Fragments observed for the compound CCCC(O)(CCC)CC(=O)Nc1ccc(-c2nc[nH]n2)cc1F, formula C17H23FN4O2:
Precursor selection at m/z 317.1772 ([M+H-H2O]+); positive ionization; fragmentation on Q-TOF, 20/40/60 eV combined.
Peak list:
Big peaks (>30%): 150.0470; 177.0578; 179.0730; 317.1773 | Mid-size peaks (5-30%): 97.1018; 123.0361; 152.0623; 157.0525; 205.0524; 275.1665 | Small peaks (<5%): 71.0857; 96.0251; 103.0298; 130.0409; 221.0834; 261.1136; 275.1315
CCS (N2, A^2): 180.8
